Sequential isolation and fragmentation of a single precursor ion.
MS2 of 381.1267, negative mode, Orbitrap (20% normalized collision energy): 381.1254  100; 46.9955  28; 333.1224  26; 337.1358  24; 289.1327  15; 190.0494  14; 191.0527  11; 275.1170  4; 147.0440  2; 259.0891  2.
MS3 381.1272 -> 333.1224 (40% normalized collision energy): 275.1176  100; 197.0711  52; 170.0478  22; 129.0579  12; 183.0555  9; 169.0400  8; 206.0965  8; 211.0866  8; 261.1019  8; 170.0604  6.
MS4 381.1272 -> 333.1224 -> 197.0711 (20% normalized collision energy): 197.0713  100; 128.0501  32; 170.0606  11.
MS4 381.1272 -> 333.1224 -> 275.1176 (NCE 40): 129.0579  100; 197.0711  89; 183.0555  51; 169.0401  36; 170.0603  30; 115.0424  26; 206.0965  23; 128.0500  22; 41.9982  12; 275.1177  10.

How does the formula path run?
C21H21N2O3S- -(CH4S)-> C20H17N2O3- -(C8H8O2)-> C12H9N2O-
C21H21N2O3S- -(CH4S)-> C20H17N2O3- -(C2H2O2)-> C18H15N2O-
{"adduct": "[M-H]-", "formula": "C21H22N2O3S", "smiles": "CSCCC(NC(=O)c1ccc2ccn(Cc3ccccc3)c2c1)C(=O)O"}
